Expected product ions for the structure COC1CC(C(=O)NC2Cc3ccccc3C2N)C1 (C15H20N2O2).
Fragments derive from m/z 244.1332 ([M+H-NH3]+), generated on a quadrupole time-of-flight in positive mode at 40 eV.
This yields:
71.0503 (3, C4H7O+), 81.0353 (6, C5H5O+), 85.0644 (2, C5H9O+), 103.0550 (11, C8H7+), 113.0598 (7, C6H9O2+), 115.0545 (34, C9H7+), 117.0585 (15, C8H7N+), 128.0615 (6), 129.0696 (5), 130.0653 (11, C9H8N+), 131.0734 (3, C9H9N+), 132.0814 (100, C9H10N+), 141.0699 (15), 153.0685 (6), 154.0780 (4), 169.1015 (4), 170.0590 (4, C11H8NO+)
CCS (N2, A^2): 153.4
